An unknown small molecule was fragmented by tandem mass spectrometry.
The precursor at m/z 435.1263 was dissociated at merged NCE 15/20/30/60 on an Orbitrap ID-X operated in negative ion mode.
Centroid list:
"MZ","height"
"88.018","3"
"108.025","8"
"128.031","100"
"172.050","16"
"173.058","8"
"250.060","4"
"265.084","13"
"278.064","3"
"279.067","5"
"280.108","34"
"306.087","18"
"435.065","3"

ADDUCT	[M-H]-
FRAGMENTS	306.087 C17H12N3O3-, 280.108 C16H14N3O2-, 173.058 C9H7N3O-, 172.050 C9H6N3O-, 128.031 C6H4F2N-, 108.025 C6H3FN-, 88.018 C6H2N-
FORMULA	C23H18F2N4O3
RDBE	16
GROUPS	methoxy, urea, benzene ring, pyrimidine, aryl fluoride
SMILES	COc1ccc(-n2c(C)nc3ccc(NC(=O)Nc4cc(F)ccc4F)cc3c2=O)cc1
